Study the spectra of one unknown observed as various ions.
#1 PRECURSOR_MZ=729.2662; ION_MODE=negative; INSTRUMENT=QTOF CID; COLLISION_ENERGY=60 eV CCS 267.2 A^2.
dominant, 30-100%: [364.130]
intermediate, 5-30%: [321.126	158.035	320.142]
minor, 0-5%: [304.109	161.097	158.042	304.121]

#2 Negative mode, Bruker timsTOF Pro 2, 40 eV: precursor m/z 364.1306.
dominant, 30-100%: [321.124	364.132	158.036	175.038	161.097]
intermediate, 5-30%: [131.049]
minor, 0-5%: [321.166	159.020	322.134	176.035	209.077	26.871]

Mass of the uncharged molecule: 365.1367 from 729.2662 as [2M-H]-; 365.1379 from 364.1306 as [M-H]-.
1. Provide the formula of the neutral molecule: C20H19N3O4
2. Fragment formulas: from the [M-H]- precursor, 321.124 C19H17N2O3-; 161.097 C11H13O-; 158.036 C8H4N3O-; 131.049 C9H7O-
3. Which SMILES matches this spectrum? O=C(Nc1ccc(-c2noc(=O)[nH]2)cc1)C1(c2ccccc2)CCOCC1
